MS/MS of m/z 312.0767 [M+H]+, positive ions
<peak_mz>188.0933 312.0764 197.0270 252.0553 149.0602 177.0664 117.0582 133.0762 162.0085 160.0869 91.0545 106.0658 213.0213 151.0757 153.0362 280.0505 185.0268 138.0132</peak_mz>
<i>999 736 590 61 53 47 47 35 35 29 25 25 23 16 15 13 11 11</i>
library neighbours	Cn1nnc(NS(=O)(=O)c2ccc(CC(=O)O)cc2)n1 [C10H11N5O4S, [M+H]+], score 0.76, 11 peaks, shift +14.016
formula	C11H13N5O4S
smiles	COC(=O)Cc1ccc(S(=O)(=O)Nc2nnn(C)n2)cc1
instrument	Bruker timsTOF Pro 2
collision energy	20 eV
ccs	172.9
